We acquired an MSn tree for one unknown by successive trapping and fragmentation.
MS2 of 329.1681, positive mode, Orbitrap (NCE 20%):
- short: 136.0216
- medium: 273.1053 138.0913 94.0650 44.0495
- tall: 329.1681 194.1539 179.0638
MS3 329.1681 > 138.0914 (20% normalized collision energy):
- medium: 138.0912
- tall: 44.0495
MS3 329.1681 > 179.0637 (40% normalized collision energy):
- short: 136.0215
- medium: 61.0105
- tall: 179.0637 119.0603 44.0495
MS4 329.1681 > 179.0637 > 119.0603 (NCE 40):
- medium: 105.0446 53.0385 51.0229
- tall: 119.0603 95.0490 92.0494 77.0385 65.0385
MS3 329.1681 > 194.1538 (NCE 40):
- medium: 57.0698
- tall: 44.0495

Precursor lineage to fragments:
C19H25N2OS+ -(C11H13NS)-> C8H12NO+
C19H25N2OS+ -(C10H14O)-> C9H11N2S+ -(C2H4S)-> C7H7N2+
C19H25N2OS+ -(C7H5NS)-> C12H20NO+
{"adduct": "[M+H]+", "formula": "C19H24N2OS", "smiles": "CC(C)(C)c1ccc(OCCNC(=S)Nc2ccccc2)cc1", "name": "1-[2-(4-tert-butylphenoxy)ethyl]-3-phenylthiourea"}
